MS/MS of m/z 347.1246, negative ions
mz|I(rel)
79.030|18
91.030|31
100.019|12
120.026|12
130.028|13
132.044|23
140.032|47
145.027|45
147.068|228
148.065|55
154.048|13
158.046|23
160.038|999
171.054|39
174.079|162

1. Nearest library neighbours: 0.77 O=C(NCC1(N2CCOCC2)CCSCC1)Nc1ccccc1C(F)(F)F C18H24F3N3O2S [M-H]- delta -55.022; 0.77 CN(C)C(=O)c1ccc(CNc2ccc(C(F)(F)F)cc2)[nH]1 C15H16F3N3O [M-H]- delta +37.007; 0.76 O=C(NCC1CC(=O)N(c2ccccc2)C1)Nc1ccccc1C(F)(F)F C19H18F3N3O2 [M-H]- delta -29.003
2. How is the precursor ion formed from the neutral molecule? [M-H]-
3. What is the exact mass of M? 348.1310
4. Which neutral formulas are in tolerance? C10H23ClF2N6OS (+2.3 ppm), C16H15F3N6 (+2.4 ppm), C10H17F5N6O2 (-4.1 ppm); 84 CHNOPSFCl formulas within 10 ppm
5. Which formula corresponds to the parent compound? C16H15F3N6
6. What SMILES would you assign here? Cn1ncc2c(NC3CN(c4ccc(C(F)(F)F)cc4)C3)ncnc21
7. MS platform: Bruker timsTOF Pro 2
8. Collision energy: 40 eV
9. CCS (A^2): 182.9
